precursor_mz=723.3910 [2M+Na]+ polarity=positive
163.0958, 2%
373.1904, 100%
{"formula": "C19H27FN2O3", "instrument": "Bruker timsTOF Pro 2", "collision_energy": "60 eV", "ccs": "285.9"}
